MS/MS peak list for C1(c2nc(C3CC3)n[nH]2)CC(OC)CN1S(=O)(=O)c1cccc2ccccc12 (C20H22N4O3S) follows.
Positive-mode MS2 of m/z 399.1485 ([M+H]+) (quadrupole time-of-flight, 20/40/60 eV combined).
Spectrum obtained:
110.0722; 31 / 127.0553; 430 / 133.0680; 21 / 136.0881; 51 / 145.0665; 24 / 147.0275; 60 / 155.0617; 22 / 158.0725; 66 / 159.0796; 41 / 160.0881; 100 / 175.0224; 274 / 175.0993; 70 / 191.0173; 39 / 271.0866; 31 / 290.0860; 23 / 367.1234; 79 / 399.1503; 1000
